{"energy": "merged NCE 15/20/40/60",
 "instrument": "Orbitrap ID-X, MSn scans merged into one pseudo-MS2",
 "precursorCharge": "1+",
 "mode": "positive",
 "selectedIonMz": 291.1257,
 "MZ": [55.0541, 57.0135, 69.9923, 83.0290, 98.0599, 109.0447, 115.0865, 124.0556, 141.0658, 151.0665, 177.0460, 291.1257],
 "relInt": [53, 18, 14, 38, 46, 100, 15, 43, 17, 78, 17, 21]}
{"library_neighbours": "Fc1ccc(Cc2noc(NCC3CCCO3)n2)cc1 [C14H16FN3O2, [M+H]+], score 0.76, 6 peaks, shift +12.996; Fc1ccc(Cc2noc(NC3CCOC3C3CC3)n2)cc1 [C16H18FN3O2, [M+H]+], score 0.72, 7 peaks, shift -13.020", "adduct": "[M+H]+", "formula": "C14H15FN4O2", "smiles": "O=C(Nc1nc(Cc2ccc(F)cc2)no1)N1CCCC1", "name": "N-{3-[(4-fluorophenyl)methyl]-1,2,4-oxadiazol-5-yl}pyrrolidine-1-carboxamide"}
